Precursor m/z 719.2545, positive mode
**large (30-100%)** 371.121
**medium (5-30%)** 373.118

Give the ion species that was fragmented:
[2M+Na]+
Neutral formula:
C15H22F2N2O3S
From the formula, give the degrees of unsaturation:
5
Which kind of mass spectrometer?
Bruker timsTOF Pro 2
Collision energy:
40 eV
CCS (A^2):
254.7
